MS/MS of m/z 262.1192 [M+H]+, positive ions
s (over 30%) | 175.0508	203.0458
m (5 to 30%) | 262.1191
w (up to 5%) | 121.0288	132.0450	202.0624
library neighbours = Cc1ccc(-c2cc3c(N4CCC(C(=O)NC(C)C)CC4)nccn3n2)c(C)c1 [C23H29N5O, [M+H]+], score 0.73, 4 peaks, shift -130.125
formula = C13H15N3O3
smiles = C(=O)(COc1ccccc1-c1nnco1)NCCC
instrument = Bruker timsTOF Pro 2
collision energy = 20 eV
ccs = 156.3
